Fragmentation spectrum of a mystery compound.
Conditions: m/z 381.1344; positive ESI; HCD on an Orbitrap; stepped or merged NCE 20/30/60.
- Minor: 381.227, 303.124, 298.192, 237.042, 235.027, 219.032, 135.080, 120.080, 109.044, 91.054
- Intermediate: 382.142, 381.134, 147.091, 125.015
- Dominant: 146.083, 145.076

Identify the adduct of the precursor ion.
[M]+
Elemental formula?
C20H20ClN5O
Structure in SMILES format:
CN(C)c1ccc(C=NNC(=O)c2ccn(Cc3ccc(Cl)cc3)n2)cc1
